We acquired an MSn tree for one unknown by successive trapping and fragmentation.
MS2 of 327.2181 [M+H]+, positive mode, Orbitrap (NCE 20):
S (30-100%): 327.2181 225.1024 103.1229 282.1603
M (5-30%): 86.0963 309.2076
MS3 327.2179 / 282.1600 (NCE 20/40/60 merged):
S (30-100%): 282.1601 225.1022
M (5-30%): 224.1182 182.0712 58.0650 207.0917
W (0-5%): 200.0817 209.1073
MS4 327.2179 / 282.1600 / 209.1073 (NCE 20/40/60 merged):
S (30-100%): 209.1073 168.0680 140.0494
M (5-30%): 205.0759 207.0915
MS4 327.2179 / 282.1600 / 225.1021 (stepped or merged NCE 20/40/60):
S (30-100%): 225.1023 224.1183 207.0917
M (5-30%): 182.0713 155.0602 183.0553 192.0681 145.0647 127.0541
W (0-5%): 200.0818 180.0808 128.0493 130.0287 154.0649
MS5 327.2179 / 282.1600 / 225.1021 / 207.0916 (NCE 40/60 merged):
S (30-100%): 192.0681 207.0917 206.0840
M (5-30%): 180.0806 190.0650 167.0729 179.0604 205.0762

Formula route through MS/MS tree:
C19H27N4O+, minus C2H7N gives C17H20N3O+, minus C3H7NO gives C14H13N2+
C19H27N4O+, minus C2H7N gives C17H20N3O+, minus C3H7N gives C14H13N2O+, minus H2O gives C14H11N2+
formula	C19H26N4O
smiles	CN(C)CCCNC(=O)c1ccccc1-c1n[nH]c2c1CCCC2
